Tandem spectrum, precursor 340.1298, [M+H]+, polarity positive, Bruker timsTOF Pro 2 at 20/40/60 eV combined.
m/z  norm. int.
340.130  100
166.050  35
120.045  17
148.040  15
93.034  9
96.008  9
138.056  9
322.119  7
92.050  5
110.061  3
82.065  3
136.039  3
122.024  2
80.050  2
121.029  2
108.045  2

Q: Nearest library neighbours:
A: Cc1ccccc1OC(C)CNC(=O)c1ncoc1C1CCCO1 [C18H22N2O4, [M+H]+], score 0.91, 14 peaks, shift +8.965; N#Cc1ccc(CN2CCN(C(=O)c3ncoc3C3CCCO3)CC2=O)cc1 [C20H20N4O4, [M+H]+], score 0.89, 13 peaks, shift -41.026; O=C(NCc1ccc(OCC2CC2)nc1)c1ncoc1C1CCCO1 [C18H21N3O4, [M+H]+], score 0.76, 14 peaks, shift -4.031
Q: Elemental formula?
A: C18H17N3O4
Q: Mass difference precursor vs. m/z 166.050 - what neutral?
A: C10H10N2O
Q: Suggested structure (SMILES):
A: N#Cc1ccc(OC2CN(C(=O)c3ncoc3C3CCCO3)C2)cc1
Q: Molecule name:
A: 4-({1-[5-(oxolan-2-yl)-1,3-oxazole-4-carbonyl]azetidin-3-yl}oxy)benzonitrile
